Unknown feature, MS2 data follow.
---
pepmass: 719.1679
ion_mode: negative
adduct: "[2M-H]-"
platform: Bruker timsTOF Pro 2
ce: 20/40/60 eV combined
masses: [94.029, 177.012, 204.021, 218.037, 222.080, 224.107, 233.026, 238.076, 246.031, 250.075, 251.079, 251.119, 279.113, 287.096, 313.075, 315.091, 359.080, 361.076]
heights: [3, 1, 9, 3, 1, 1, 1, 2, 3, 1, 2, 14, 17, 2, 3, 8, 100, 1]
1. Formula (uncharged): C18H17ClN2O4
2. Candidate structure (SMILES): Clc1cc(C(=O)N(C2CC2)C(C)C(=O)O)ccc1Oc1ccncc1
